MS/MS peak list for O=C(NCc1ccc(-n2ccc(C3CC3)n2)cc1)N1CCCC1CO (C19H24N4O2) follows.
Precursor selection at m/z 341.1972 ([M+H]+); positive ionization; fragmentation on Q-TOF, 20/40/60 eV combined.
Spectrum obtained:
| mz | abundance |
| ----- | ----- |
| 197.1080 | 100 |
| 102.0918 | 27 |
| 185.1077 | 21 |
| 128.0695 | 20 |
| 341.1978 | 11 |
| 240.1137 | 9 |
| 84.0813 | 8 |
| 170.0954 | 7 |
| 130.0659 | 6 |
| 169.0858 | 6 |
| 155.0660 | 4 |
| 182.0842 | 4 |
| 129.0682 | 3 |
| 143.0759 | 3 |
| 181.0784 | 2 |
CCS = 177.0
